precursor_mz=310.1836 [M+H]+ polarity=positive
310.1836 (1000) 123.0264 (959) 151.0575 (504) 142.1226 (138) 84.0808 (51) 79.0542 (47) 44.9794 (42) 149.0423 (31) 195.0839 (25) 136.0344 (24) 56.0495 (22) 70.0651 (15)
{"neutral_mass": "309.1763", "formula": "C17H27NO2S", "precursor_ion": "C17H28NO2S+", "fragments": "151.0575 C9H11S+; 142.1226 C8H16NO+; 123.0264 C7H7S+", "name": "2-(2,6-dimethyl-4-morpholinyl)ethyl 2-[(4-methylphenyl)sulfanyl]ethyl ether", "smiles": "Cc1ccc(SCCOCCN2CC(C)OC(C)C2)cc1", "instrument": "Orbitrap ID-X", "collision_energy": "NCE 15/20/30/60 merged"}
